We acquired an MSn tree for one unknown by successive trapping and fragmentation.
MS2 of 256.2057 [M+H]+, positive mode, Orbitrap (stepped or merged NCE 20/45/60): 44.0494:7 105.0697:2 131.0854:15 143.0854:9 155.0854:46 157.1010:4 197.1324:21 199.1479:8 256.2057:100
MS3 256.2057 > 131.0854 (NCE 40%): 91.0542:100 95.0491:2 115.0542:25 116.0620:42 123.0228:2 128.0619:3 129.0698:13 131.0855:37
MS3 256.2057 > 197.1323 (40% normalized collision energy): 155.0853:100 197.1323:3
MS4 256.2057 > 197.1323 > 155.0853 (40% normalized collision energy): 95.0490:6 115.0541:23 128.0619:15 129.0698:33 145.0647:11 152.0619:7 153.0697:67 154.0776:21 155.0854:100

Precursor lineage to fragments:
C18H26N+ -(C8H15N)-> C10H11+
C18H26N+ -(C3H9N)-> C15H17+ -(C3H6)-> C12H11+
State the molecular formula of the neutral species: C18H25N. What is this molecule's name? N,3-Dimethylmorphinan. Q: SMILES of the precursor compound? C1c2ccc(C)cc2C23CCCCC2C1N(C)CC3.
